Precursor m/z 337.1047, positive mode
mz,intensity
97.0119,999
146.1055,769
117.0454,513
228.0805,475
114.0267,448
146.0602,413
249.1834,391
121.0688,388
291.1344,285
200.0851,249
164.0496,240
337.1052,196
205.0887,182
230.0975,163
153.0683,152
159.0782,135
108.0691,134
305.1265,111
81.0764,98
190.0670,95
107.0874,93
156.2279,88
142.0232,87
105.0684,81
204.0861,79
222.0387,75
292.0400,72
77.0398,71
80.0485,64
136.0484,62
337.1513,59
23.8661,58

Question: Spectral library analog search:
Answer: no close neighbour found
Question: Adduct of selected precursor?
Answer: [M+H]+
Question: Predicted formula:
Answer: C16H20N2O2S2
Question: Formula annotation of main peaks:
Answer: 114.0267 C4H6N2S+; 105.0684 C8H9+; 97.0119 C5H5S+; 77.0398 C6H5+
Question: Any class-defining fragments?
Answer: 77.0398 = phenyl
Question: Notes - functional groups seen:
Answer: sulfonamide; benzene ring; thiophene
Question: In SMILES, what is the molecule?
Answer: CN(C)S(=O)(=O)N(Cc1cccs1)C1Cc2ccccc2C1
Question: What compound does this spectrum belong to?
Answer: [(2,3-dihydro-1H-inden-2-yl)[(thiophen-2-yl)methyl]sulfamoyl]dimethylamine
Question: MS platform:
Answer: Bruker timsTOF Pro 2
Question: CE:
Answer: stepped 20/40/60 eV
Question: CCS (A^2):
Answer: 185.4
